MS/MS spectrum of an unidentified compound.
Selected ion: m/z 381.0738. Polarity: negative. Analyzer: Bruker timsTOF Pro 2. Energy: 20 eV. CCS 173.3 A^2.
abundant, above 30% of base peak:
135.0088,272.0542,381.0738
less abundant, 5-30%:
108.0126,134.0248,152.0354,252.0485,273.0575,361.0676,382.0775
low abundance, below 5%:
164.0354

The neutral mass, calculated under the [M-H]- assumption, is 381.0738 + 1.0073 = 382.0811 Da.
Formula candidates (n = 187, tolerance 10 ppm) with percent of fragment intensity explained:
C14H17F3N2O5S +0.1 ppm, 91%
C12H11F5N6O3 -0.5 ppm, 91%
C13H23F4O2PS2 -0.6 ppm, 91%
C11H12FN10O3P -1.2 ppm, 91%
Fragment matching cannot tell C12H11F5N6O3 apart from C14H17F3N2O5S; the correct formula is C14H17F3N2O5S (+0.1 ppm, RDBE 6).
Top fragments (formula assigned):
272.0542 C12H9F3NO3-, loss of C2H7NO2S
152.0354 C7H6NO3-, loss of C7H10F3NO2S
135.0088 C7H3O3-, loss of C7H13F3N2O2S
134.0248 C7H4NO2-, loss of C7H12F3NO3S
108.0126 C2H6NO2S-, loss of C12H10F3NO3
Fragmentation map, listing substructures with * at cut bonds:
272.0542 *C1CN(C(=O)c2c(O)cccc2O)CC1C(F)(F)F
152.0354 *N(*)C(=O)c1c(O)cccc1O
135.0088 *C(=O)c1c(O)cccc1O
108.0126 *S(=O)(=O)N(C)C
The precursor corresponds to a C14H17F3N2O5S species with structure CN(C)S(=O)(=O)C1CN(C(=O)c2c(O)cccc2O)CC1C(F)(F)F.
